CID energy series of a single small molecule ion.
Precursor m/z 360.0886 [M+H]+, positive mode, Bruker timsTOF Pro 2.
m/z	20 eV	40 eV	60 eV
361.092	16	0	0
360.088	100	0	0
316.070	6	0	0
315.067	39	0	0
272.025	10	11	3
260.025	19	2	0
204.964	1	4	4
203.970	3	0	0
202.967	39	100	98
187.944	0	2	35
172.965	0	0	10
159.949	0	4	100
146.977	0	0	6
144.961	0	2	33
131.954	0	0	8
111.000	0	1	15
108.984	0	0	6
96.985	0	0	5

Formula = C15H19Cl2N3O3
Smiles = COc1cc(Cl)c(Cl)cc1C(=O)N1CCCN(CC(N)=O)CC1
